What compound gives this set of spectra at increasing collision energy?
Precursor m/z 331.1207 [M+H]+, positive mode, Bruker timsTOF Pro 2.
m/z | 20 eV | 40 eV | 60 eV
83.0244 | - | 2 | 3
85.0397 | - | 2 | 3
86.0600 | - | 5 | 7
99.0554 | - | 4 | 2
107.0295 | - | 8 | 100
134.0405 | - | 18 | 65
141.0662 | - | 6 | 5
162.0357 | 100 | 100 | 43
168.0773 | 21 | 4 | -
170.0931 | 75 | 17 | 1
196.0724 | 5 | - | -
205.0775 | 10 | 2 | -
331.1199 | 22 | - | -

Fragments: 168.0773 C7H10N3O2+, 162.0357 C9H5FNO+, 134.0405 C8H5FN+
Formula: C16H15FN4O3
Smiles: Cc1nnc(C2CN(C(=O)c3cc4c(F)cccc4[nH]3)CCO2)o1
